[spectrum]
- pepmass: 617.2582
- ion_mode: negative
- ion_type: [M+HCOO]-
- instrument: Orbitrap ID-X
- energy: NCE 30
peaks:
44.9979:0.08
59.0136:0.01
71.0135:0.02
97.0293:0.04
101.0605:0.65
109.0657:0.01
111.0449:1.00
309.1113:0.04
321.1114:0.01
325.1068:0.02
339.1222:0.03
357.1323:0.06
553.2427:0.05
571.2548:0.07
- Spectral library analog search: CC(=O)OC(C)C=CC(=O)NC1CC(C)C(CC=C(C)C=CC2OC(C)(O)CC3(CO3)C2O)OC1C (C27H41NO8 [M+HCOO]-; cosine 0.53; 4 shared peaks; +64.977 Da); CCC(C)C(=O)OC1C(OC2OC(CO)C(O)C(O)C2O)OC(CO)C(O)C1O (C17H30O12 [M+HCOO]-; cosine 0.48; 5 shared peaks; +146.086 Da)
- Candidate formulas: C26H40ClF2N6O2P (-1.2 ppm), C17H42F2N8O7S2 (+2.5 ppm), C31H40O10 (-3.8 ppm), C23H38ClFN10O2S (+4.8 ppm); 232 CHNOPSFCl formulas within 5 ppm
- Identify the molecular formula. C31H40O10
- Unsaturation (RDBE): 12
- What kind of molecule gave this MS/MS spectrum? Prenol lipids / Triterpenoids
- In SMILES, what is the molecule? c1cocc1C1CC2OC23C1(C)CC(=O)C1C24C(O)CC(OC(=O)C(C)CC)C5(C)C(O)OC2OCC13C(O)CC54
